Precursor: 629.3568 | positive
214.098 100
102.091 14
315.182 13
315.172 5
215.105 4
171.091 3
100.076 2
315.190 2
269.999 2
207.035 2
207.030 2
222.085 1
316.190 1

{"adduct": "[2M+H]+", "neutral_mass": "314.1743", "formula": "C17H22N4O2", "precursor_ion": "C34H45N8O4+", "smiles": "CC(NC(=O)N1CCCC1CO)c1cccc(-n2ccnc2)c1", "instrument": "Bruker timsTOF Pro 2", "collision_energy": "60 eV", "ccs": "236.2"}
